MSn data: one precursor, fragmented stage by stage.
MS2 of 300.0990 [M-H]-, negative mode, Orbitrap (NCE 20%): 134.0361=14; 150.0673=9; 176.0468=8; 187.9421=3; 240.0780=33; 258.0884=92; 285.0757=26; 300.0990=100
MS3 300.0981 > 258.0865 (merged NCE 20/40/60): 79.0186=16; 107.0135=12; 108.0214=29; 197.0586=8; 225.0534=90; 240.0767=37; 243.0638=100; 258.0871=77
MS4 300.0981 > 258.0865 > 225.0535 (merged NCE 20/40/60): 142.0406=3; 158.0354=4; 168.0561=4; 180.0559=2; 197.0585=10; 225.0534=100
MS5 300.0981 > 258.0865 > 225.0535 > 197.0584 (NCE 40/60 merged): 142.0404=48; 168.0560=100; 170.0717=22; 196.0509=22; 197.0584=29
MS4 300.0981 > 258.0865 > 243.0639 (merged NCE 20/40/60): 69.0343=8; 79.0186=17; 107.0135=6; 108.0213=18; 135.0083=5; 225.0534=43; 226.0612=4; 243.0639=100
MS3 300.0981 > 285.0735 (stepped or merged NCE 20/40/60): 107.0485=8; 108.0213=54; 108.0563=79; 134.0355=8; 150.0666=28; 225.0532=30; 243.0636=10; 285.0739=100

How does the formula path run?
C15H14N3O4- -(C2H2O)-> C13H12N3O3- -(CH5O)-> C12H7N3O2- -(CO)-> C11H7N3O-
C15H14N3O4- -(C2H2O)-> C13H12N3O3- -(CH3)-> C12H9N3O3-
C15H14N3O4- -(CH3)-> C14H11N3O4-
- Provide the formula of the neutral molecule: C15H15N3O4
- Best-matching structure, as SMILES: c1cc(Oc2ncccc2NC(C)=O)c(C(N)=O)cc1OC
